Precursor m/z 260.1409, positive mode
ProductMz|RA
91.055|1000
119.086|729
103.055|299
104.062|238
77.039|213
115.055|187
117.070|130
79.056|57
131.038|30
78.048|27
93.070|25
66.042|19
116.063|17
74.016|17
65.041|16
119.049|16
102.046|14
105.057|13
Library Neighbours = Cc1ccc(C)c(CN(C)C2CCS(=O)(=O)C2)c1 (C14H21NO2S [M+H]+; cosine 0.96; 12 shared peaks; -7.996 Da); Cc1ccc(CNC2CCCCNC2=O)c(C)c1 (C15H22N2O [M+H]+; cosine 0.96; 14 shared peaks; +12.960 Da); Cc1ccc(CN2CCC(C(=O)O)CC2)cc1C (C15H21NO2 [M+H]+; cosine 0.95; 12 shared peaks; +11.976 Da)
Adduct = [M+H]+
Formula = C14H17N3O2
Smiles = Cc1noc(C(=O)N(C)Cc2c(C)cccc2C)n1
Name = N-[(2,6-dimethylphenyl)methyl]-N,3-dimethyl-1,2,4-oxadiazole-5-carboxamide
Instrument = Bruker timsTOF Pro 2
Collision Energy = 60 eV
